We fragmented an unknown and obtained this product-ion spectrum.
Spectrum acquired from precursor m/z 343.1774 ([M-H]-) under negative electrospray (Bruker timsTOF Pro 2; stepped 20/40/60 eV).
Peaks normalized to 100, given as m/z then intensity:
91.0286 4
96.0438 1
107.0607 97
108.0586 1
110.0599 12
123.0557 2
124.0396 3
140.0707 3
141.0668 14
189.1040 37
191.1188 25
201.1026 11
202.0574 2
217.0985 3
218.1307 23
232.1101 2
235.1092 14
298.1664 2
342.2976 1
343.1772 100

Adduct [M-H]- -> M = 343.1774 + 1.0073 = 344.1847 Da
My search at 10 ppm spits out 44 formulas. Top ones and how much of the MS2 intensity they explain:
C18H24N4O3 -0.5 ppm, 99%
C11H24N10OS -2.5 ppm, 98%
C12H25N8O2P +2.5 ppm, 98%
C15H25FN4O4 -3.8 ppm, 94%
C11H21FN10O2 +4.0 ppm, 99%
Coverage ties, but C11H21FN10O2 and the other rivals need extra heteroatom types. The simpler C18H24N4O3 is right (-0.5 ppm; RDBE 9).
Explained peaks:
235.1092 C12H15N2O3-, loss of C6H8N2
218.1307 C12H16N3O-, loss of C6H7NO2
191.1188 C11H15N2O-, loss of C7H8N2O2
189.1040 C11H13N2O-, loss of C7H10N2O2
141.0668 C6H9N2O2-, loss of C12H14N2O
110.0599 C6H8NO-, loss of C12H15N3O2
107.0607 C6H7N2-, loss of C12H16N2O3
Substructure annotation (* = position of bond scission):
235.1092 *C(=O)C1CCCN(C(=O)C2CCCC(=O)N2)C1
218.1307 *N1CCCC(C(=O)Nc2cccc(C)n2)C1
141.0668 *N(*)C(=O)C1CCCC(=O)N1
107.0607 *Nc1cccc(C)n1
It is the C18H24N4O3 compound drawn as Cc1cccc(NC(=O)C2CCCN(C(=O)C3CCCC(=O)N3)C2)n1.
